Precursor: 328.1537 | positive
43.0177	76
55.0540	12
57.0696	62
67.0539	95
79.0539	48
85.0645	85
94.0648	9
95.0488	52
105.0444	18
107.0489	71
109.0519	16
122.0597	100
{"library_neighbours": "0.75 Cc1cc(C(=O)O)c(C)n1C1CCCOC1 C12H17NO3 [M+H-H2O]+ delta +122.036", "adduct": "[M+H]+", "candidate_formulas": "C19H21NO4 (-1.9 ppm), C11H23ClFN5O3 (-2.8 ppm), C12H27ClN3O3P (-4.4 ppm); 21 CHNOPSFCl formulas within 5 ppm", "formula": "C19H21NO4", "fragments": "122.0597 C7H8NO+; 107.0489 C7H7O+; 85.0645 C5H9O+; 67.0539 C5H7+; 43.0177 C2H3O+", "smiles": "c1c(NC(=O)COc2ccccc2)cccc1OCC1CCCO1", "name": "2-phenoxy-N-[3-(tetrahydro-2-furanylmethoxy)phenyl]acetamide", "instrument": "Orbitrap ID-X", "collision_energy": "60% (normalized)"}
